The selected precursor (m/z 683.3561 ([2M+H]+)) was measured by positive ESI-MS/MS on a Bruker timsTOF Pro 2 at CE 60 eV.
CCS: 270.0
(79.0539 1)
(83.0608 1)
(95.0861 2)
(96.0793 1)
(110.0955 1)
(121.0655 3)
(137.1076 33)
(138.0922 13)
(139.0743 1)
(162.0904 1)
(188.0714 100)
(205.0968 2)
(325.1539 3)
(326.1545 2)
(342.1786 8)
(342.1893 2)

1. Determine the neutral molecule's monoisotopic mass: 341.1739
2. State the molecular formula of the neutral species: C19H23N3O3
3. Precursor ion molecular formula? C38H47N6O6+
4. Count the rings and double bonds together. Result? 10
5. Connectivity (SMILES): CC1(C)C(=O)Nc2cc(C(=O)NC3CCC(=O)NC3C3CC3)ccc21
6. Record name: N-[(2S,3R)-2-cyclopropyl-6-oxopiperidin-3-yl]-3,3-dimethyl-2-oxo-2,3-dihydro-1H-indole-6-carboxamide
